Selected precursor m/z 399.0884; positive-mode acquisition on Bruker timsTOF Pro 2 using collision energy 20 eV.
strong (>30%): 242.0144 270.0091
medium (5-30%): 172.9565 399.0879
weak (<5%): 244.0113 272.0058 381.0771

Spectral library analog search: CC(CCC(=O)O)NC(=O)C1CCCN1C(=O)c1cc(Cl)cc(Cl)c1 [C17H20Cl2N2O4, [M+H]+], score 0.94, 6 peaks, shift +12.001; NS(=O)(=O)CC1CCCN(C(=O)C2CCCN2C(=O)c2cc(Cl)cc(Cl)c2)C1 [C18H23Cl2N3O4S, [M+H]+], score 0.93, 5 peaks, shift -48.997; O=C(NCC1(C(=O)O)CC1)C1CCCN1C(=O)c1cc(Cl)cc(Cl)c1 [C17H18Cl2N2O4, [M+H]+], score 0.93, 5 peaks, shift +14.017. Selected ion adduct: [M+H]+. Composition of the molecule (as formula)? C18H20Cl2N2O4. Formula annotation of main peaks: 381.0771 C18H19Cl2N2O3+, 270.0091 C12H10Cl2NO2+, 242.0144 C11H10Cl2NO+, 172.9565 C7H3Cl2O+. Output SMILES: O=C(O)C1CCC(NC(=O)C2CCCN2C(=O)c2cc(Cl)cc(Cl)c2)C1. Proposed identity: (1R,3S)-3-[1-(3,5-dichlorobenzoyl)pyrrolidine-2-amido]cyclopentane-1-carboxylic acid.
